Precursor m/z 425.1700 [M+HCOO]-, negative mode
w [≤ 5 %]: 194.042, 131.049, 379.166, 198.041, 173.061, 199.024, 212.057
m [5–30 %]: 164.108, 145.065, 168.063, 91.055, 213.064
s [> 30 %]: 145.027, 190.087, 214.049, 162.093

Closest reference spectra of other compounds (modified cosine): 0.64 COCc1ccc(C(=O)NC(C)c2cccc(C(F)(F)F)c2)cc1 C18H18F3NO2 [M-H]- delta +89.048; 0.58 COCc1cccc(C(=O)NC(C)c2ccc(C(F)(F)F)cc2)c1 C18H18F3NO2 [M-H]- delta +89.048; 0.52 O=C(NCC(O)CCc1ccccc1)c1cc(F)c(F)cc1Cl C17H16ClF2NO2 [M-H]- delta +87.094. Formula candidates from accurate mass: C22H27ClF2O (-0.1 ppm), C17H24F4N2O3 (-1.3 ppm), C20H23F3N2O2 (+1.7 ppm), C20H26F2N2OS (-4.2 ppm), C18H31ClFO3P (+9.1 ppm); 86 CHNOPSFCl formulas within 10 ppm. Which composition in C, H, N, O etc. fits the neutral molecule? C20H23F3N2O2. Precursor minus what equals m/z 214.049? C11H17NO3. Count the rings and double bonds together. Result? 9. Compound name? 3-(2-hydroxy-4-phenylbutyl)-1-[(1R)-1-[4-(trifluoromethyl)phenyl]ethyl]urea. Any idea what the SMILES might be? CC(NC(=O)NCC(O)CCc1ccccc1)c1ccc(C(F)(F)F)cc1. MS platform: Bruker timsTOF Pro 2. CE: 40 eV. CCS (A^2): 200.3.
